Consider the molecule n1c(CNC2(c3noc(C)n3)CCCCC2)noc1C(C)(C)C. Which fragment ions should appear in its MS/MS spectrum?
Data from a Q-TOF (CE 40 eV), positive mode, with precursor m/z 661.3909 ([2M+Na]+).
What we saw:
m/z,rel. int. (%),Ion
342.1896,100,C16H25N5NaO2+
236.1754,25,C13H22N3O+
259.1676,8,
258.1606,4,
